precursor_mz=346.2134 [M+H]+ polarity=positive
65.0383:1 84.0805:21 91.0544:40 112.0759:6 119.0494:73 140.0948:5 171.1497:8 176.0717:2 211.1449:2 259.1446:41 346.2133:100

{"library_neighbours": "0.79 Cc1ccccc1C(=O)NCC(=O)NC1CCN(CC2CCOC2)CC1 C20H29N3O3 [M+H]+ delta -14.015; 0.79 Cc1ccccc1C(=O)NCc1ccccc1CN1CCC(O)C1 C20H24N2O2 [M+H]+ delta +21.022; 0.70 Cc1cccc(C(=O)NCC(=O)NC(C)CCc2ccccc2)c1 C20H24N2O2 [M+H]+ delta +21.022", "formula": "C19H27N3O3", "precursor_ion": "C19H28N3O3+", "fragments": "259.1446 C15H19N2O2+, 171.1497 C9H19N2O+, 119.0494 C8H7O+, 91.0544 C7H7+, 84.0805 C5H10N+", "smiles": "Cc1ccccc1C(=O)NCC(=O)N1CCCC1CN1CCOCC1", "instrument": "Bruker timsTOF Pro 2", "collision_energy": "20/40/60 eV combined", "ccs": "177.8"}
